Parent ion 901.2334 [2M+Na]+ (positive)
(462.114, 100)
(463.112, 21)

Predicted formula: C19H25N3O5S2. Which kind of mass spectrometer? Bruker timsTOF Pro 2. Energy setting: 20 eV. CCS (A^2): 290.7.
